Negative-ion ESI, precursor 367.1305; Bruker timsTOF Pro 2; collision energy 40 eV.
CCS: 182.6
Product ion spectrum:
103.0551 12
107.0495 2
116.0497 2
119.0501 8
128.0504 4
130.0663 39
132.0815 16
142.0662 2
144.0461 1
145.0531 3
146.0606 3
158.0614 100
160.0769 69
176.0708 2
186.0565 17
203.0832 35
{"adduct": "[M-H]-", "formula": "C20H20N2O5", "smiles": "c1cc(CNC(=O)C2CC(=O)N(C)c3ccccc32)cc(C(=O)O)c1OC"}
